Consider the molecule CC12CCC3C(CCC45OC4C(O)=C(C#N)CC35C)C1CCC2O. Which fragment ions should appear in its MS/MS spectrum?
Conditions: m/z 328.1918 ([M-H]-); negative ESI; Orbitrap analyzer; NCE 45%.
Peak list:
65.0027/0.16
92.0136/1.00
233.1536/0.15
235.1693/0.40
280.1695/0.12
282.1852/0.22
310.1803/0.08
328.1904/0.50
